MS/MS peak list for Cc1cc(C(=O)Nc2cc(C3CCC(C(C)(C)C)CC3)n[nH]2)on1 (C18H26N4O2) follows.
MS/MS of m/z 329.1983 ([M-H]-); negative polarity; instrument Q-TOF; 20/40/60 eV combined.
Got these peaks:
| m/z | rel. int. |
|---|---|
| 134.036 | 6 |
| 160.052 | 2 |
| 188.083 | 5 |
| 244.183 | 4 |
| 246.162 | 100 |
| 329.200 | 66 |
